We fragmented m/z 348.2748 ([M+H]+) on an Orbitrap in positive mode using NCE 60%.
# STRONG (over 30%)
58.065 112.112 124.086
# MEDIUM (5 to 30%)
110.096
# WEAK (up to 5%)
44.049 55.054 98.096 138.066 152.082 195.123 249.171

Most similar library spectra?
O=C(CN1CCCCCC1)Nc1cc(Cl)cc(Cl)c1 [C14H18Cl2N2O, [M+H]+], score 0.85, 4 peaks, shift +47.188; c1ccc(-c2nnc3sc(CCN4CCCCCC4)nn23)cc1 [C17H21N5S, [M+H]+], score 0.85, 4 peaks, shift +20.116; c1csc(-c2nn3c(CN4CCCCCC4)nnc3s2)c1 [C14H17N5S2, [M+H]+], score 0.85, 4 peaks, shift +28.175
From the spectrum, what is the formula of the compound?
C19H33N5O
For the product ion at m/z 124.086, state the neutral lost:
C13H24N2O
Structure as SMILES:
Cc1cc(NC(=O)CN2CCCC(CN3CCCCCC3)C2)n(C)n1
